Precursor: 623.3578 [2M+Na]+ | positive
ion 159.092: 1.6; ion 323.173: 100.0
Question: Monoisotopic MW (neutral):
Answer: 300.1838
Question: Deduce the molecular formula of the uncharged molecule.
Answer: C18H24N2O2
Question: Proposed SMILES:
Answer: C1(NC(=O)C2CC(=O)N(c3ccccc3C(C)CC)C2)CC1
Question: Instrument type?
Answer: Bruker timsTOF Pro 2
Question: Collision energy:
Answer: 60 eV
Question: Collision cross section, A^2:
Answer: 253.8
